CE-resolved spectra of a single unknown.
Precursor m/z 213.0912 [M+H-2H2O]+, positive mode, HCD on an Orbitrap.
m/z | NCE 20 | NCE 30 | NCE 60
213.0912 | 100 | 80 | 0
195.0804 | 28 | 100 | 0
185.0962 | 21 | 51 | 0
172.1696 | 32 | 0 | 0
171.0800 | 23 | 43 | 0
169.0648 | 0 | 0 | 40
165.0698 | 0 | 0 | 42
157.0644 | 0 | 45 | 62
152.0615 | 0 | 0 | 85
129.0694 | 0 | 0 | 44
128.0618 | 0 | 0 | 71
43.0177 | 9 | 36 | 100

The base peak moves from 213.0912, C14H13O2+, at the lowest energy to 43.0177, C2H3O+, at the highest.
Formula	C14H16O4
Class	2-benzopyrans
Smiles	CC(=O)CCCC1Cc2cccc(O)c2C(=O)O1
Name	3-(4-Oxopentyl)-8-hydroxy-3,4-dihydro-1H-2-benzopyran-1-one
Main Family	Trichocomaceae
